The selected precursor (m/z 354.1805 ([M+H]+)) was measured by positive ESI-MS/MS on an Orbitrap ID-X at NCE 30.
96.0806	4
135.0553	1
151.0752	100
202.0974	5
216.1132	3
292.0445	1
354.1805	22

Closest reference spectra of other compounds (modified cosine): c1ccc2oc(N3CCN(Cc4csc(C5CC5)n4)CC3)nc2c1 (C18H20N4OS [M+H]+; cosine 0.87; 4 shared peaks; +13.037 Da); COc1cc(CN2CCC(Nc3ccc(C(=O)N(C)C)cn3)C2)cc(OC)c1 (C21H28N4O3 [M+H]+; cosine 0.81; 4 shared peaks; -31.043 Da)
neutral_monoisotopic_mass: 353.1739
Formulas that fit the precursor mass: C12H27N5O5S (-0.2 ppm), C15H24ClN7O (+0.4 ppm), C15H32ClN3S2 (+1.7 ppm), C20H23N3O3 (-2.0 ppm); 25 CHNOPSFCl formulas within 5 ppm
MolecularFormula: C20H23N3O3
Which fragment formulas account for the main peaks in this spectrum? 216.1132 C12H14N3O+, 202.0974 C11H12N3O+, 151.0752 C9H11O2+
Compound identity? 2-{4-[(3,5-dimethoxyphenyl)methyl]piperazin-1-yl}-1,3-benzoxazole
Proposed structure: COc1cc(CN2CCN(c3nc4ccccc4o3)CC2)cc(OC)c1
